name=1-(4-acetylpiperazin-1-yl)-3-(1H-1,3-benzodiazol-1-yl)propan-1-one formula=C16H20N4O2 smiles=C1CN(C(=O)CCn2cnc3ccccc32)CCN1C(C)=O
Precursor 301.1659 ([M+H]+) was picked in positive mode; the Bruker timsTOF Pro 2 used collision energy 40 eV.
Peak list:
m_z:70.066; i:67
m_z:87.092; i:49
m_z:98.060; i:25
m_z:111.092; i:37
m_z:112.076; i:846
m_z:113.071; i:1000
m_z:129.103; i:73
m_z:141.103; i:242
m_z:145.040; i:21
m_z:155.082; i:33
m_z:165.102; i:52
m_z:173.072; i:23
m_z:183.114; i:933
CCS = 163.1
